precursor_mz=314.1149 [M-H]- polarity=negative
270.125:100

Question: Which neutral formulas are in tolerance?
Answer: C16H17N3O4 (+0.9 ppm), C9H23ClN5O3P (-1.7 ppm), C12H21F3NO3P (+3.4 ppm), C11H23FNO6P (-8.0 ppm); 44 CHNOPSFCl formulas within 10 ppm
Question: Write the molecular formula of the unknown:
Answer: C16H17N3O4
Question: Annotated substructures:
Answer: carboxylic acid, amide, benzene ring, pyrazole
Question: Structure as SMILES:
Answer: C(=O)(O)c1ccn(-c2cccc(CNC(=O)C3CCCO3)c2)n1
Question: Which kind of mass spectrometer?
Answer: Bruker timsTOF Pro 2
Question: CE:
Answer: 20 eV
Question: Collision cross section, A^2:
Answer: 175.3
